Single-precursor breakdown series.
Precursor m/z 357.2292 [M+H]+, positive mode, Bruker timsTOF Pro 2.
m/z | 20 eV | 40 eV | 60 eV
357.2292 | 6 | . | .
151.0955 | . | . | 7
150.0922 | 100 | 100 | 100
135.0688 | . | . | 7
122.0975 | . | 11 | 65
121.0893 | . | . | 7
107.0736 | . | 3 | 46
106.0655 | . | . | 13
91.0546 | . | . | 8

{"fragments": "150.0922 C9H12NO+; 122.0975 C8H12N+; 107.0736 C7H9N+; 106.0655 C7H8N+", "formula": "C20H28N4O2", "smiles": "CCc1nnc(C23CCCC2CN(Cc2c(C)cc(OC)nc2C)C3)o1"}
